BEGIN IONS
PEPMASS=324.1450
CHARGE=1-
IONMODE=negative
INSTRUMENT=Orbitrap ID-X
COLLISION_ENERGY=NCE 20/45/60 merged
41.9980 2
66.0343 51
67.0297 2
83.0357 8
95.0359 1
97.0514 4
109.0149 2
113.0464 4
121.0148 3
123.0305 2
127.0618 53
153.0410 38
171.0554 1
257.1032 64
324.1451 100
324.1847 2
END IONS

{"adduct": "[M-H]-", "neutral_mass": "325.1539", "precursor_ion": "C17H18N5O2-", "fragments": "257.1032 C13H13N4O2-, 153.0410 C5H5N4O2-, 127.0618 C4H7N4O-, 83.0357 C2H3N4-, 66.0343 C4H4N-", "diagnostic_ions": "41.9980 = cyanate", "formula": "C17H19N5O2", "rdbe": "11", "groups": "amide, methoxy, benzene ring", "name": "N-(3-(methoxymethyl)-1H-1,2,4-triazol-5-yl)-3-phenyl-3-(1H-pyrrol-1-yl)propanamide", "smiles": "COCc1nc(NC(=O)CC(c2ccccc2)n2cccc2)n[nH]1"}
